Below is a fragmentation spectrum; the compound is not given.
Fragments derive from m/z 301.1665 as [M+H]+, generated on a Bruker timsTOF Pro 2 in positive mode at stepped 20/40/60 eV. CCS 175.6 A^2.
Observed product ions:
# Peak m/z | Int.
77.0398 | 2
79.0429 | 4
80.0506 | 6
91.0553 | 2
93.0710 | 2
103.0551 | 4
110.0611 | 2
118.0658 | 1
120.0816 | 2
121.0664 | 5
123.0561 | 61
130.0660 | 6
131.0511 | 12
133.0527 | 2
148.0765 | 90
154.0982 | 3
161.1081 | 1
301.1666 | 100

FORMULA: C16H20N4O2
SMILES: Cc1nn(C)cc1C(=O)N(C)C1CCOC1c1cccnc1
